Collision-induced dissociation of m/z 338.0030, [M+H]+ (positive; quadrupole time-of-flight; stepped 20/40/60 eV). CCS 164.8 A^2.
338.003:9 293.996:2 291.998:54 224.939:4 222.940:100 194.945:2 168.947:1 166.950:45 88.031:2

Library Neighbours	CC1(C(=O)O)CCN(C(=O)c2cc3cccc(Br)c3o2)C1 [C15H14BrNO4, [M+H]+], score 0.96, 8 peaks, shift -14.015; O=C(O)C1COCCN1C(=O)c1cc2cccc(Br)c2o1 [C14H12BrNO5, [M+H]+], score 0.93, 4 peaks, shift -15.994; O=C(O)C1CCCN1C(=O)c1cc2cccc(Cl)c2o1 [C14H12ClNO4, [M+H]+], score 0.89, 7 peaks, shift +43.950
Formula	C14H12BrNO4
Rdbe	9
Groups	carboxylic acid, amide, benzene ring, pyrrolidine, furan, aryl bromide
Smiles	OC(=O)C1CCCN1C(=O)c1cc2cccc(Br)c2o1
